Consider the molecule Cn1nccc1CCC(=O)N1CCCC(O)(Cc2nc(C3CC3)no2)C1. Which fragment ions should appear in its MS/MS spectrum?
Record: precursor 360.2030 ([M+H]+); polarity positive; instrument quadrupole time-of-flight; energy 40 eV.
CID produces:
strong (>30%): 96.0816 [C6H10N+] 206.1296 [C11H16N3O+] 95.0613 [C5H7N2+]
medium (5-30%): 137.0718 [C7H9N2O+] 122.0607 [C7H8NO+] 236.1398 [C12H18N3O2+] 111.0924 [C6H11N2+] 164.1190 [C9H14N3+] 342.1929 [C18H24N5O2+] 124.0763 [C7H10NO+]
weak (<5%): 177.1032 [C10H13N2O+] 224.1400 [C11H18N3O2+]
CCS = 178.3
